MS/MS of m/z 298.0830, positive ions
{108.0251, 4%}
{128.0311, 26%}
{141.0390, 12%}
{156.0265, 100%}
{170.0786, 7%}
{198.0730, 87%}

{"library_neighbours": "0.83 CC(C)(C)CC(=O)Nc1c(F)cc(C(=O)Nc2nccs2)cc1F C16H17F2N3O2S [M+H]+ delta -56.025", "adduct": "[M+H]+", "neutral_mass": "297.0747", "formula": "C13H13F2N3OS", "fragments": "198.0730 C10H10F2NO+, 156.0265 C7H4F2NO+, 128.0311 C6H4F2N+", "groups": "amide; aniline nitrogen; benzene ring; thiazole; aryl fluoride", "smiles": "CCCNc1c(F)cc(C(=O)Nc2nccs2)cc1F", "name": "3,5-difluoro-4-(propylamino)-N-(1,3-thiazol-2-yl)benzamide", "instrument": "Bruker timsTOF Pro 2", "collision_energy": "40 eV", "ccs": "168.6"}
